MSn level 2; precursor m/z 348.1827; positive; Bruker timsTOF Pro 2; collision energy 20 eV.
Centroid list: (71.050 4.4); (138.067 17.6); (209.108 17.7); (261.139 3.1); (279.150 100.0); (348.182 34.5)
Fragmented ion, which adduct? [M+H]+. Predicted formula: C20H21N5O. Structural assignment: O=C(CCCn1cncn1)Nc1ccccc1N1CCc2ccccc21.
